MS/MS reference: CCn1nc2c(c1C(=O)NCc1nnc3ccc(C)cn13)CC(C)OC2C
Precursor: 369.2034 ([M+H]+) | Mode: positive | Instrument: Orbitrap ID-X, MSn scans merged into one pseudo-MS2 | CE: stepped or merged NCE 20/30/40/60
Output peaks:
tall (> 30 %): [65.0385 [C5H5+] 67.0178 92.0494 [C6H6N+] 107.0603 [C6H7N2+] 110.0599 134.0712 [C7H8N3+] 135.0552 [C7H7N2O+] 146.0712 [C8H8N3+] 163.0866 [C9H11N2O+] 189.1021 [C11H13N2O+]]
medium (5–30 %): [80.0494 161.1072 [C10H13N2+]]
